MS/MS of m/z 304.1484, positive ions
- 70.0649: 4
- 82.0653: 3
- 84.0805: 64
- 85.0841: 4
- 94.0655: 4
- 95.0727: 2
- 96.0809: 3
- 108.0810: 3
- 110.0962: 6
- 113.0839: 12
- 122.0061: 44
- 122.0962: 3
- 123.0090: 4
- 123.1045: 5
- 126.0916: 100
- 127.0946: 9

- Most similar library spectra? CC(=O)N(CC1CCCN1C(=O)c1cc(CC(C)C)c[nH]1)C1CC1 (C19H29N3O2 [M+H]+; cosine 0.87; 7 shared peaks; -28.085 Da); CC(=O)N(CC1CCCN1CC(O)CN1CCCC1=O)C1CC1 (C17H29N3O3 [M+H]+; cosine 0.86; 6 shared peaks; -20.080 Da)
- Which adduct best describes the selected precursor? [M+H]+
- Exact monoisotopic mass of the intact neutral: 303.1405
- Formula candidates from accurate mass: C16H21N3OS (+1.9 ppm), C15H26ClNOS (-4.1 ppm), C9H18FN9S (+7.0 ppm); 28 CHNOPSFCl formulas within 10 ppm
- Formula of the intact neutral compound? C16H21N3OS
- Signature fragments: 70.0649 = pyrrolinium (proline/pyrrolidine immonium)
- From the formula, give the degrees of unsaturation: 8
- Structural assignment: CC(=O)N(CC1CCCN1Cc1cc(C#N)cs1)C1CC1
- Name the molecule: N-({1-[(4-cyanothiophen-2-yl)methyl]pyrrolidin-2-yl}methyl)-N-cyclopropylacetamide
- Instrument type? Bruker timsTOF Pro 2
- Collision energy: 40 eV
- CCS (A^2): 170.4
